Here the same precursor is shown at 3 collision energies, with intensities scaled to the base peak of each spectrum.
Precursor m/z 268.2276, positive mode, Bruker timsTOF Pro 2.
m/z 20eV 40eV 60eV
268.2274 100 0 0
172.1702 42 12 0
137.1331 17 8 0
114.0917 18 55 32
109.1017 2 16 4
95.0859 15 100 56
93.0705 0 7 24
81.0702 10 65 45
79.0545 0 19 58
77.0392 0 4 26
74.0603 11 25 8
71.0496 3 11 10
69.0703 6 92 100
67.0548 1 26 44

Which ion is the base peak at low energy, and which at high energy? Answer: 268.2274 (C16H30NO2+) and 69.0703 (C5H9+), respectively.
Ion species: [M+H]+. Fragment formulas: 172.1702 C10H22NO+, 137.1331 C10H17+, 114.0917 C6H12NO+, 109.1017 C8H13+, 95.0859 C7H11+, 93.0705 C7H9+, 81.0702 C6H9+, 79.0545 C6H7+. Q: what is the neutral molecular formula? C16H29NO2. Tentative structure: CCC(CC)C1CC(NC(=O)C2CCCC2)CCO1.
